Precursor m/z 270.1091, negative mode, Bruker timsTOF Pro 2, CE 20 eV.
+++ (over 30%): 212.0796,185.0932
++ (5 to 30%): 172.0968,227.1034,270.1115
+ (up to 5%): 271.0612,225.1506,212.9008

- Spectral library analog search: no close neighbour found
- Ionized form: [M-H]-
- Possible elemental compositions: C11H17N3O5 (-1.6 ppm), C12H18FN3OS (+3.4 ppm), C12H13N7O (-6.6 ppm), C9H16F3N3O3 (+7.4 ppm), C9H22NO6P (-7.7 ppm); 22 CHNOPSFCl formulas within 10 ppm
- Top-ranked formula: C11H17N3O5
- Give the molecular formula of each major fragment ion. 227.1034 C10H15N2O4-, 212.0796 C9H12N2O4-, 172.0968 C8H14NO3-
- Best-matching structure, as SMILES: CCOC1COCC1NC(=O)Cn1nc(C)oc1=O
